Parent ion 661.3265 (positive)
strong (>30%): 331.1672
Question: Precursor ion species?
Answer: [2M+H]+
Question: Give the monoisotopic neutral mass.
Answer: 330.1593
Question: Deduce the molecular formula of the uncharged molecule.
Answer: C19H18N6
Question: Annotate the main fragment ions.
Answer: 331.1672 C19H19N6+
Question: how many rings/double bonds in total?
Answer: 14
Question: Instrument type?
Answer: Bruker timsTOF Pro 2
Question: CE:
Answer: 20 eV
Question: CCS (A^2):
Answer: 245.3
